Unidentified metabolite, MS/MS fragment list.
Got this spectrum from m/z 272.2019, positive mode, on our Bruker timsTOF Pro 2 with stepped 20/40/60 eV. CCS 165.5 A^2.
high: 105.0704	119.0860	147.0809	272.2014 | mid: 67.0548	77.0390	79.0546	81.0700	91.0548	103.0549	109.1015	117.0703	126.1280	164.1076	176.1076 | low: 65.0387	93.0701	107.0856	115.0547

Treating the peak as [M+H-H2O]+ leaves a neutral of 272.2019 + 17.0033 = 289.2052 Da.
At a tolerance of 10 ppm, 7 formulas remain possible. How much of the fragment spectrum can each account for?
C15H28FNO3 -0.5 ppm, 19%
C18H27NO2 +3.5 ppm, 100%
C15H31NO2S -8.2 ppm, 19%
C11H24FN7O +8.8 ppm, 65%
C18H27NO2 was retained as the molecular formula: +3.5 ppm, RDBE 6, best fragment agreement.
Fragment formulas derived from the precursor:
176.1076 C11H14NO+, loss of C7H12
164.1076 C10H14NO+, loss of C8H12
147.0809 C10H11O+, loss of C8H15N
126.1280 C8H16N+, loss of C10H10O
119.0860 C9H11+, loss of C9H15NO
109.1015 C8H13+, loss of C10H13NO
105.0704 C8H9+, loss of C10H17NO
91.0548 C7H7+, loss of C11H19NO; benzyl/tropylium
67.0548 C5H7+, loss of C13H19NO
Fragment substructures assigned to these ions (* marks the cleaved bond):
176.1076 *CNC(=O)CCc1ccc(C)cc1
164.1076 *NC(=O)CCc1ccc(C)cc1
147.0809 *C(=O)CCc1ccc(C)cc1
126.1280 *NCC1(C)CCCCC1*
Answer: C18H27NO2, Cc1ccc(CCC(=O)NCC2(C)CCCCC2O)cc1
